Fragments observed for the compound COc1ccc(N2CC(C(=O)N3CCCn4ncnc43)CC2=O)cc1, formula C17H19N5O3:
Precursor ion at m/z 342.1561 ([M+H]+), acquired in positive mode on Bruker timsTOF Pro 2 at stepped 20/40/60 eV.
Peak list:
125.083; 100 / 136.076; 65 / 179.093; 78 / 190.087; 15 / 191.093; 22 / 207.088; 43 / 218.082; 38 / 342.157; 75
CCS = 184.1
